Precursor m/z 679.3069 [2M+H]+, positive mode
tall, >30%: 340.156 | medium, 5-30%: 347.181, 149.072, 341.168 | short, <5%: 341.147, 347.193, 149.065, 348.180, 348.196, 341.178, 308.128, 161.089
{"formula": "C18H18FN5O", "precursor_ion": "C36H37F2N10O2+", "fragments": "340.156 C18H19FN5O+", "instrument": "Bruker timsTOF Pro 2", "collision_energy": "stepped 20/40/60 eV", "ccs": "264.7"}
